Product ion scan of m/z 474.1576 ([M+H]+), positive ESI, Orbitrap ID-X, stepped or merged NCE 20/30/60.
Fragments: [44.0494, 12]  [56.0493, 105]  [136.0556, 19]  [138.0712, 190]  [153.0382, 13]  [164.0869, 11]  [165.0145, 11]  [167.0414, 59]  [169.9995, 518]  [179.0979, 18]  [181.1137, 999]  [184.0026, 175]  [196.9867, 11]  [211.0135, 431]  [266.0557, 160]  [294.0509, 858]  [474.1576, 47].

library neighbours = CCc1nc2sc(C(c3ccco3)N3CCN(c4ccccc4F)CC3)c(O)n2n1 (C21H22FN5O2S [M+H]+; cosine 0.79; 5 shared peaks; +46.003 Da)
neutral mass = 473.1497
formula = C23H22F3N5OS
fragments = 294.0509 C13H10F2N3OS+; 181.1137 C10H14FN2+; 138.0712 C8H9FN+
smiles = CCc1nc2sc(C(c3ccc(F)c(F)c3)N3CCN(c4ccc(F)cc4)CC3)c(O)n2n1
